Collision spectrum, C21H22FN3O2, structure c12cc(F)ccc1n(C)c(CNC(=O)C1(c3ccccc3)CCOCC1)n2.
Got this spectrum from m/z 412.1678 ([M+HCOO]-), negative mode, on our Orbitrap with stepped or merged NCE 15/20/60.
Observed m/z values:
strong (>30%): 366.162 [C21H21FN3O2-]
medium (5-30%): 44.998
weak (<5%): 149.051 [C8H6FN2-] 204.057
